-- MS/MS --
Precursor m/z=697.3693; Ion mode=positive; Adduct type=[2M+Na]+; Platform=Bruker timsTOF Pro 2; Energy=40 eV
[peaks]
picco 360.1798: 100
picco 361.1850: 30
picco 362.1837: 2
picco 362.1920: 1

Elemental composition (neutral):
C19H23N5O
